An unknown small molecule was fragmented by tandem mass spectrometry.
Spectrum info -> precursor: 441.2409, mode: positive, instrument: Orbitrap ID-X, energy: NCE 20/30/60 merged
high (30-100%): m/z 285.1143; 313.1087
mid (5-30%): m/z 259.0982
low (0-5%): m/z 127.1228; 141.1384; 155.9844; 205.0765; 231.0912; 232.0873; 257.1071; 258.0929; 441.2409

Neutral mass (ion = [M+H]+): 441.2409 - 1.0073 = 440.2336 Da.
Candidates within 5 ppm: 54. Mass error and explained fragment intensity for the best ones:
C15H33FN8O4S +1.5 ppm, 96%
C18H30ClFN10 +2.0 ppm, 57%
C26H28N6O +2.6 ppm, 99%
C22H33FN2O6 +3.1 ppm, 94%
Equal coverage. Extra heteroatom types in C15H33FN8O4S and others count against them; C26H28N6O stands (+2.6 ppm, RDBE 16).
How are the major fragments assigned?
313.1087 C19H13N4O+, loss of C7H16N2
285.1143 C18H13N4+, loss of C8H16N2O
These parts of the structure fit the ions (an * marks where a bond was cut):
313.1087 *Cc1cnc(-c2cc(-c3cccc4[nH]ccc34)cc3[nH]ncc23)o1
Chemotaxonomic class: Indazoles
The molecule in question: nemiralisib (C26H28N6O), SMILES CC(C)N1CCN(Cc2cnc(-c3cc(-c4cccc5[nH]ccc45)cc4[nH]ncc34)o2)CC1.
